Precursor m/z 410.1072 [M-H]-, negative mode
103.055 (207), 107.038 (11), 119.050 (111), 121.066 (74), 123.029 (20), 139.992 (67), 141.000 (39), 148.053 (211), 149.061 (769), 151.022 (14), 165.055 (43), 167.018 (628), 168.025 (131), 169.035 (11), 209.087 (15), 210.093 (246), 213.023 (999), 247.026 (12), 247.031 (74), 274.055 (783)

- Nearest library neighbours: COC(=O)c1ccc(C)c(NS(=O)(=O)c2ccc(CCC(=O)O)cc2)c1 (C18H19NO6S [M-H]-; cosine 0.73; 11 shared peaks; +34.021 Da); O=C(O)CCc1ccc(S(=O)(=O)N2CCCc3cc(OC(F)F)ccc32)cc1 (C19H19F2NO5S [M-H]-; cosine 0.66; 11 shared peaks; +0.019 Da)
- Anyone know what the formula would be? C22H21NO5S
- Fragment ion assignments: 274.055 C14H12NO3S-, 213.023 C9H9O4S-, 149.061 C9H9O2-
- Output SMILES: O=C(O)CCc1ccc(S(=O)(=O)Nc2ccc(OCc3ccccc3)cc2)cc1
- MS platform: Bruker timsTOF Pro 2
- Which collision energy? 60 eV
- Collision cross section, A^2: 190.7
